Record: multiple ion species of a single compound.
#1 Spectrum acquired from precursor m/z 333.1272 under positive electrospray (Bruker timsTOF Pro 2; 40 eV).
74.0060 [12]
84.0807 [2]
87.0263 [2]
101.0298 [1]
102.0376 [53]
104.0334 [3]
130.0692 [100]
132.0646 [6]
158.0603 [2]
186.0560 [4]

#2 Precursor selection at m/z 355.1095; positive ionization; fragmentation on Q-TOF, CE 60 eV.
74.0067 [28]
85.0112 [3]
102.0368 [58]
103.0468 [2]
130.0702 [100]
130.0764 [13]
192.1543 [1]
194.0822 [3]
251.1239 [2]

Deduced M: 332.1199 from 333.1272 as [M+H]+; 332.1203 from 355.1095 as [M+Na]+.
{"formula": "C17H20N2O3S", "fragments": "from the [M+H]+ precursor, 186.0560 C11H8NO2+; 130.0692 C6H12NS+; 102.0376 C4H8NS+; 74.0060 C2H4NS+", "smiles": "Cc1nc(C(=O)OCCN2CCSCC2)c(-c2ccccc2)o1", "name": "2-(thiomorpholin-4-yl)ethyl 2-methyl-5-phenyl-1,3-oxazole-4-carboxylate"}
